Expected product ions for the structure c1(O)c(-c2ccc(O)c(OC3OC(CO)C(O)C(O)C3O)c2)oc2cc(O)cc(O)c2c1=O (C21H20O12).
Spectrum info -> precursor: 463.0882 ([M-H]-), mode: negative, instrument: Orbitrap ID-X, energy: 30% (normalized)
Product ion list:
- MAJOR, over 30%: 301.0340 [C15H9O7-]
- MODERATE, 5 to 30%: 331.0443 [C16H11O8-]
- MINOR, up to 5%: 151.0037 [C7H3O4-] 178.9984 316.0209 463.0868 [C21H19O12-]
